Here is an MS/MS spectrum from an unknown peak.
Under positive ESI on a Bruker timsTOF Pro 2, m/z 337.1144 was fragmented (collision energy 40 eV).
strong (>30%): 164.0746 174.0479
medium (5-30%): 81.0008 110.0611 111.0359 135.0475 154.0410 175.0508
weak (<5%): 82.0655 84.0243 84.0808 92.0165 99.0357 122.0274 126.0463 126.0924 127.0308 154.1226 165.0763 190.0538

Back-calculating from [M+H]+, 337.1144 - 1.0073 yields a neutral mass of 336.1071 Da.
84 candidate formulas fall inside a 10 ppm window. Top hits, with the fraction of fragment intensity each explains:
C10H12F4N8O +0.3 ppm, 100%
C12H18F2N4O3S +1.1 ppm, 100%
C17H15F3N2O2 -4.3 ppm, 100%
Both C12H18F2N4O3S and C10H12F4N8O account for the product ions equally. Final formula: C12H18F2N4O3S (+1.1 ppm, RDBE 5).
Observed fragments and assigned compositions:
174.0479 C6H6F2N3O+, loss of C6H13NO2S
164.0746 C6H14NO2S+, loss of C6H5F2N3O
154.0410 C6H5FN3O+, loss of C6H14FNO2S
135.0475 C5H11O2S+, loss of C7H8F2N4O
82.0655 C5H8N+, loss of C7H11F2N3O3S
81.0008 CH5O2S+, loss of C11H14F2N4O
This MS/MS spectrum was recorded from CC1CN(C(=O)Nc2cnn(CC(F)F)c2)CCS(=O)(=O)C1, which has the formula C12H18F2N4O3S.
